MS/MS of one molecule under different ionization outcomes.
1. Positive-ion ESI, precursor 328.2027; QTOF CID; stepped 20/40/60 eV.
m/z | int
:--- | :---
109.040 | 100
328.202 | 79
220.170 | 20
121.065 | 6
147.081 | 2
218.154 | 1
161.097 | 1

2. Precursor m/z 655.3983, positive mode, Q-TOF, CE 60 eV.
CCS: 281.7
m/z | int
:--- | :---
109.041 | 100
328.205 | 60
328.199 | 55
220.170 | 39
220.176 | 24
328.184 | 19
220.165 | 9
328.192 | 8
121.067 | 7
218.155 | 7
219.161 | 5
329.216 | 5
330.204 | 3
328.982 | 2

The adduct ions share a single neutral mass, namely 327.1954 from 328.2027 as [M+H]+; 327.1955 from 655.3983 as [2M+H]+.
MolecularFormula: C19H25N3O2. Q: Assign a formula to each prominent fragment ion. from the [2M+H]+ precursor, 220.170 C14H22NO+, 218.155 C14H20NO+, 109.041 C5H5N2O+. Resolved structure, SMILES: COc1ccc(CCC2CCN(C(=O)c3cc(C)n[nH]3)CC2)cc1.
